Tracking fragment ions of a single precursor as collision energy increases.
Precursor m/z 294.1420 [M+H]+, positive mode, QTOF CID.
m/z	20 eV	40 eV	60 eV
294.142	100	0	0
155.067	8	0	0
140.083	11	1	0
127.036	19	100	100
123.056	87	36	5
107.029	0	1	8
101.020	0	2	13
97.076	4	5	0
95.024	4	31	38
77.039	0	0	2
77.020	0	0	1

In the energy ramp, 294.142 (C15H18F2N3O+) starts as the base peak and 127.036 (C7H5F2+) ends as it.
Fragments: 140.083 C6H10N3O+; 127.036 C7H5F2+; 123.056 C6H7N2O+; 95.024 C4H3N2O+
Formula: C15H17F2N3O
Smiles: CCn1cc(C(=O)NCC(C)c2ccc(F)c(F)c2)cn1
